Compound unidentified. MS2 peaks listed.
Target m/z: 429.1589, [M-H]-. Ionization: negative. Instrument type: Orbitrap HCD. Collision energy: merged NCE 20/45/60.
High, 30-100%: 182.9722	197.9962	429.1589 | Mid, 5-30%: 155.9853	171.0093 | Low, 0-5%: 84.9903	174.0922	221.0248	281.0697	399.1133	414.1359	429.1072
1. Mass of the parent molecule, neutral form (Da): 430.1659
2. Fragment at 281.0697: C13H14ClN2O3-
3. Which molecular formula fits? C23H27ClN2O4
4. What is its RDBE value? 11
5. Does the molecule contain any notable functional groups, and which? amide, methoxy, benzene ring, piperidine, aryl chloride
6. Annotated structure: O(C)c1cc(OC)c(Cl)cc1NC(=O)C1CCCN(C(=O)c2cc(C)cc(C)c2)C1
